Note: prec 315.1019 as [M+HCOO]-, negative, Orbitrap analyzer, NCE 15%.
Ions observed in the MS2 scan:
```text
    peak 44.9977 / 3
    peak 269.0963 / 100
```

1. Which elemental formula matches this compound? C12H18N2O3S
2. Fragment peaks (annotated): 269.0963 C12H17N2O3S-
3. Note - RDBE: 5
4. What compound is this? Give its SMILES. CS(=O)(=O)c1ccc(NCC2(O)CCCC2)nc1
